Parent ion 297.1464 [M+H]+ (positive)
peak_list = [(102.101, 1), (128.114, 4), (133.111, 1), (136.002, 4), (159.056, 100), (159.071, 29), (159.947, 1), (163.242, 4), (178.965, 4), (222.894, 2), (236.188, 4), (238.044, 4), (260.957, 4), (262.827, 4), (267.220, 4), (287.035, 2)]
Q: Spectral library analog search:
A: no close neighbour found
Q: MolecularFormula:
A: C15H16N6O
Q: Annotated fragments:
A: 159.056 C9H7N2O+
Q: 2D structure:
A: Cc1nnc2n1CCN(C(=O)c1cn3c(C)cccc3n1)C2
Q: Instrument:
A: Bruker timsTOF Pro 2
Q: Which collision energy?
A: 40 eV
Q: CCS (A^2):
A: 198.1
